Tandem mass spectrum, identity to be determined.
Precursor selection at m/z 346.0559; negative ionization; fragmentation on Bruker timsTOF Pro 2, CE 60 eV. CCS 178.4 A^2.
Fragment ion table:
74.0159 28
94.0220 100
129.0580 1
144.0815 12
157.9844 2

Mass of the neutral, [M-H]- basis: 346.0559 + 1.0073 = 347.0632 Da
Formula: C17H14FNO4S, +1.2 ppm, RDBE 11 (one of 99 candidates at 10 ppm).
Here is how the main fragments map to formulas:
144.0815 C10H10N-, loss of C7H3FO4S
94.0220 C6H3F-, loss of C11H10NO4S
74.0159 C6H2-, loss of C11H11FNO4S
The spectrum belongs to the C17H14FNO4S compound c1cc(S(=O)(=O)N2CC3(CC3)c3ccccc32)c(F)cc1C(=O)O.
